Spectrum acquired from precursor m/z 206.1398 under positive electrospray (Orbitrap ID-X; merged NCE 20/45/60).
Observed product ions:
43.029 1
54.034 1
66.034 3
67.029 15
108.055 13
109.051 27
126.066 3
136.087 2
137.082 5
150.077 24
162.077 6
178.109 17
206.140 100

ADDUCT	[M+H]+
FORMULA	C10H15N5
SMILES	CCN(CC)c1cc(C)nc2ncnn12
NAME	trapidil
